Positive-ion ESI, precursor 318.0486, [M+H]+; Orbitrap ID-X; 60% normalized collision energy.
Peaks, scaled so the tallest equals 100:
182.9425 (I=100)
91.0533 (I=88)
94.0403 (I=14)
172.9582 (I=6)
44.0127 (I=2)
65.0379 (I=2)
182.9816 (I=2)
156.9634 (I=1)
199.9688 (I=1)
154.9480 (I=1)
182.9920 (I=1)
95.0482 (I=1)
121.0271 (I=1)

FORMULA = C16H16BrNO
SMILES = c1ccc(Br)c(C(=O)NCCCc2ccccc2)c1
NAME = 2-bromo-N-(3-phenylpropyl)benzamide
